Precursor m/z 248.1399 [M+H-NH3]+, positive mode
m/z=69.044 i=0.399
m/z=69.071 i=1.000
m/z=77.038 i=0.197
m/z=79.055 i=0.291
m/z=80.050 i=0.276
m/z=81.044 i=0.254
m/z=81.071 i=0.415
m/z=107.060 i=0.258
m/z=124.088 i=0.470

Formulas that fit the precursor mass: C13H20N4O2 (+2.1 ppm), C12H25ClN2O2 (-4.9 ppm), C8H21ClN8 (+5.3 ppm); 7 CHNOPSFCl formulas within 10 ppm
MolecularFormula: C13H20N4O2
Ion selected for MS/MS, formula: C13H18N3O2+
What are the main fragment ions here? 124.088 C6H10N3+; 107.060 C6H7N2+; 81.071 C6H9+; 81.044 C4H5N2+; 80.050 C5H6N+; 79.055 C6H7+; 69.071 C5H9+; 69.044 C3H5N2+
Best-matching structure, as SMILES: O=C(N)C(C)(Cn1cccn1)NC(=O)C1CCCC1
Instrument: Bruker timsTOF Pro 2
Energy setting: 60 eV
CCS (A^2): 160.7
